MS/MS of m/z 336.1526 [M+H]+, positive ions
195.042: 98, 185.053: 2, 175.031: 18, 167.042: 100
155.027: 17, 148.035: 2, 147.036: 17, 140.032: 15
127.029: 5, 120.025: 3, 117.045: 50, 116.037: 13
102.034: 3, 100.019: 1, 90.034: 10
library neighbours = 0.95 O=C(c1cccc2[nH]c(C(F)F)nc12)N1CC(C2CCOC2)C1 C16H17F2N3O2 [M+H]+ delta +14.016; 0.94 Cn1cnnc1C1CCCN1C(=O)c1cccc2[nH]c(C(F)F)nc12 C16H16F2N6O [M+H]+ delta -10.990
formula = C17H19F2N3O2
smiles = FC(F)c1nc2c(C(=O)N(CC3CCOC3)C3CC3)cccc2[nH]1
instrument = Bruker timsTOF Pro 2
collision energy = 60 eV
ccs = 170.5
